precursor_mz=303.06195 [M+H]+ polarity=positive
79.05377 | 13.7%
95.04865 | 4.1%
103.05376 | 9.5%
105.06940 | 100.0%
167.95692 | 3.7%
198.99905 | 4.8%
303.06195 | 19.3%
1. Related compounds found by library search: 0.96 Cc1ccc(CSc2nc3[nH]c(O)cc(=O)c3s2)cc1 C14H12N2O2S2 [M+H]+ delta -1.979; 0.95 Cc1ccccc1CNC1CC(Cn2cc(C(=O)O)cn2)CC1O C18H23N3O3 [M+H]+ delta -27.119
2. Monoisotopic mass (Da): 302.0548
3. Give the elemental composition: C15H14N2OS2
4. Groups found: thioether; benzene ring; thiophene; pyrimidine
5. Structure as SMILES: Cn1c(SCCc2ccccc2)nc2ccsc2c1=O
6. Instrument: Orbitrap ID-X
7. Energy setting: stepped or merged NCE 20/30/60
